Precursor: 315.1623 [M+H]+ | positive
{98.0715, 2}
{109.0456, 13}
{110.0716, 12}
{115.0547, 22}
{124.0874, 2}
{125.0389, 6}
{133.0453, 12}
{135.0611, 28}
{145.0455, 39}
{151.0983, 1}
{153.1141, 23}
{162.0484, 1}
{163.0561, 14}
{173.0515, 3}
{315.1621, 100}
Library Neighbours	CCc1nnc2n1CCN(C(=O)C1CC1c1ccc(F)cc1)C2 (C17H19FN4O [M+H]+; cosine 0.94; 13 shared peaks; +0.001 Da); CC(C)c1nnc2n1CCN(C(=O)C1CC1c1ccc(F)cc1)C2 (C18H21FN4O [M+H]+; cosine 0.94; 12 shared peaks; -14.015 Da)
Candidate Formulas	C17H19FN4O (+2.3 ppm), C13H24F2O6 (+3.0 ppm), C13H27FO5S (-4.1 ppm), C9H23FN6O3S (+4.4 ppm); 35 CHNOPSFCl formulas within 10 ppm
Formula	C17H19FN4O
Smiles	CCc1nnc2n1CCN(C(=O)C1CC1c1cccc(F)c1)C2
Name	3-ethyl-7-[2-(3-fluorophenyl)cyclopropanecarbonyl]-5H,6H,7H,8H-[1,2,4]triazolo[4,3-a]pyrazine
Instrument	Bruker timsTOF Pro 2
Collision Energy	20/40/60 eV combined
Ccs	177.2
